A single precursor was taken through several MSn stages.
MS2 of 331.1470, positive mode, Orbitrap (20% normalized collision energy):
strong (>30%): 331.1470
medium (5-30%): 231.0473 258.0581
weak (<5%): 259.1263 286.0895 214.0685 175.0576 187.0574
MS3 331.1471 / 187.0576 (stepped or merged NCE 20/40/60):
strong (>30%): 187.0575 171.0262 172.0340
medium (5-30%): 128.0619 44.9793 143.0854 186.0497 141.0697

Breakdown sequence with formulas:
C18H23N2O2S+, minus C6H12N2O2 gives C12H11S+
adduct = [M+H]+
formula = C18H22N2O2S
smiles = CCOC(=O)C(C#N)(CCN(C)C)c1csc2ccc(C)cc12
